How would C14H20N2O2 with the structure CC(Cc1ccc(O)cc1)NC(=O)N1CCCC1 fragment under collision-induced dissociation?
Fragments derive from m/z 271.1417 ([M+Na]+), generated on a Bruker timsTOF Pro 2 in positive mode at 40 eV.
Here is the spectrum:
strong (>30%): 91.0553 [C7H7+] 121.0652 [C8H9O+]
medium (5-30%): 93.0707 [C7H9+]
weak (<5%): 119.0492 [C8H7O+]
